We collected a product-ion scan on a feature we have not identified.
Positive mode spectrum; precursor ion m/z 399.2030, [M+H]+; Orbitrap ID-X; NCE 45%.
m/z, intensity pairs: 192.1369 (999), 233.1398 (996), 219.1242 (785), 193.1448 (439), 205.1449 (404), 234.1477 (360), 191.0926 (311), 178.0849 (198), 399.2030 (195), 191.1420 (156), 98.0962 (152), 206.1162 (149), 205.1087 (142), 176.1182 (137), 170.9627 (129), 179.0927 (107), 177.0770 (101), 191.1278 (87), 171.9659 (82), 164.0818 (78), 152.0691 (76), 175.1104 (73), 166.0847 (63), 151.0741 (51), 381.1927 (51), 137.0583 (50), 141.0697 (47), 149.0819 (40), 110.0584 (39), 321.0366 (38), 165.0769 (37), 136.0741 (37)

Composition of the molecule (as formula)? C21H26N4O4. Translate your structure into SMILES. COc1cc(C(C)=O)ccc1OCC(=O)Nc1cc(N2CCC(C)CC2)ncn1.
